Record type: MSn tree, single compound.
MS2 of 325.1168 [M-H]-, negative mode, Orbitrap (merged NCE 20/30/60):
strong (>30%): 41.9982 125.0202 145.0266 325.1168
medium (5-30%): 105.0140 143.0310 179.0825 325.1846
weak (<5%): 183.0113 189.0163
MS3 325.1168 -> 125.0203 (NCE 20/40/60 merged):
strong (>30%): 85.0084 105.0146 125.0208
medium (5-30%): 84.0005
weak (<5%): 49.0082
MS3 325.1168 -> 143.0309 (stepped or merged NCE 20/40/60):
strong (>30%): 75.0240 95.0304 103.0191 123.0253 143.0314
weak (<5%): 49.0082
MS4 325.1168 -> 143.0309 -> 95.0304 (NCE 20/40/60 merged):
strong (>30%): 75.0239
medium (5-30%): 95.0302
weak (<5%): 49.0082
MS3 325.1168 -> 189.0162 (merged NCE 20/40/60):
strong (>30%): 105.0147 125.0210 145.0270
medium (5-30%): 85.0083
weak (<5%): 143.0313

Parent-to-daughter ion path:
C16H16F3N2O2- -(C9H13FN2O2)-> C7H3F2-
formula	C16H17F3N2O2
smiles	C1CC(NC(=O)c2cccc(C(F)F)c2F)C2(CCC2)NC1=O
